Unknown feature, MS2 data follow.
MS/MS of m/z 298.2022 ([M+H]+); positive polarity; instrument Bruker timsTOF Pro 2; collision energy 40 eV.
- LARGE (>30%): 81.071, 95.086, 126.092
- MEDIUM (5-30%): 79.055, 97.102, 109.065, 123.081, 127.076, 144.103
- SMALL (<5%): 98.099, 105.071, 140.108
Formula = C16H27NO4
Smiles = COC1CCCC(CC(=O)NC2CCC(C(=O)O)CC2)C1
